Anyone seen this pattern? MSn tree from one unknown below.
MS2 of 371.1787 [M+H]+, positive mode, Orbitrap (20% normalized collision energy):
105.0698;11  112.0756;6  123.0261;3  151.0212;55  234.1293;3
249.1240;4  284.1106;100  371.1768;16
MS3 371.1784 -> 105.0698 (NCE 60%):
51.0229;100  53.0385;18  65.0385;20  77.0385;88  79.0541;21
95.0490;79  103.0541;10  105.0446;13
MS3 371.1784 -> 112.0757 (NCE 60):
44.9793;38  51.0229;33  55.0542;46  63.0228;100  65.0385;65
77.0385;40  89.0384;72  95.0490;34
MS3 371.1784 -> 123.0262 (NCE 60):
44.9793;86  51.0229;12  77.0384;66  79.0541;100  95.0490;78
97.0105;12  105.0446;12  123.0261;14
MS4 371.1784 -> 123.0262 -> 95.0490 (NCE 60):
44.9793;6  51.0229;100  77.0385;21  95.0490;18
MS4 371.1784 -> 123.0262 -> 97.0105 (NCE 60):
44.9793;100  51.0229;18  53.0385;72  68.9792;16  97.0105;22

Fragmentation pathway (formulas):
C21H27N2O2S+ -(C13H18N2O2S)-> C8H9+
C21H27N2O2S+ -(C15H17NOS)-> C6H10NO+
C21H27N2O2S+ -(C14H20N2O2)-> C7H7S+ -(C2H2)-> C5H5S+
Formula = C21H26N2O2S
Smiles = Cc1cccc(C(CNC(=O)c2sccc2C2CC2)N2CCOCC2)c1
